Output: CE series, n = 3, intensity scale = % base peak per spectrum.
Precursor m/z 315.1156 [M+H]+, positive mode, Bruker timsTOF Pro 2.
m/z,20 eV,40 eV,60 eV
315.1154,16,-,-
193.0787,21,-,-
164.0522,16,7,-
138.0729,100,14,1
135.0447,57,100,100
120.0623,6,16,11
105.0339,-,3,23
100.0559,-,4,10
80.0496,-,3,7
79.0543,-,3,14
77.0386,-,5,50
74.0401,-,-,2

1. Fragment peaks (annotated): 193.0787 C7H11F2N2O2+, 164.0522 C6H8F2NO2+, 138.0729 C5H10F2NO+, 120.0623 C5H8F2N+, 105.0339 C7H5O+, 79.0543 C6H7+, 77.0386 C6H5+
2. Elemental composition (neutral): C14H16F2N2O4
3. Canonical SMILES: O=C(NCc1ccc2c(c1)OCO2)N1CC(F)(F)CC1CO
